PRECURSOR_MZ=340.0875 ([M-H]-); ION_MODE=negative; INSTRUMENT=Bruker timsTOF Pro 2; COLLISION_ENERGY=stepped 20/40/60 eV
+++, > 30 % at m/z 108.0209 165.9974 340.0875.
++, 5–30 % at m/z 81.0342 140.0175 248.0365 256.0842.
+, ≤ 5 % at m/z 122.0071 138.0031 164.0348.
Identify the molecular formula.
C16H15N5O2S
What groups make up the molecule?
amide; pyridine; thiophene; pyrazole
Can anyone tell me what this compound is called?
N-{1-[(pyridin-4-yl)methyl]-1H-pyrazol-4-yl}-2-[(thiophen-3-yl)formamido]acetamide
Proposed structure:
n1cc(NC(=O)CNC(=O)c2ccsc2)cn1Cc1ccncc1
